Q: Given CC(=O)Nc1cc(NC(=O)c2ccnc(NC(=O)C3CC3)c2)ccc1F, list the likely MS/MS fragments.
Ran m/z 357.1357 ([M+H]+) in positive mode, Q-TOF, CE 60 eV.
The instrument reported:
High (30-100%): m/z 93.0451 [C5H5N2+], 94.0528 [C5H6N2+], 121.0400 [C6H5N2O+], 247.0989 [C12H12FN4O+]
Mid (5-30%): m/z 66.0342 [C4H4N+], 110.0405 [C6H5FN+], 122.0240, 128.0510
